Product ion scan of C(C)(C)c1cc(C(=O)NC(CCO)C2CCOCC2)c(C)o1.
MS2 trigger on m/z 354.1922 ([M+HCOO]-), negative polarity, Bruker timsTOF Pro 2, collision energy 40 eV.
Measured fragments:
m/z 110.0610 -> 63 C6H8NO- / 123.0819 -> 484 C8H11O- / 139.0753 -> 20 C8H11O2- / 140.0709 -> 78 C7H10NO2- / 166.0880 -> 992 C9H12NO2- / 265.1325 -> 634 C14H19NO4- / 308.1866 -> 999 C17H26NO4-
